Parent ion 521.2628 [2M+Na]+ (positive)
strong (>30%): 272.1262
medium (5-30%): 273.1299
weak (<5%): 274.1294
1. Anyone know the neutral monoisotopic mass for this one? 249.1365
2. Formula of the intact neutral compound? C14H19NO3
3. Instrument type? Bruker timsTOF Pro 2
4. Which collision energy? 20 eV
5. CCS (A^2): 233.2
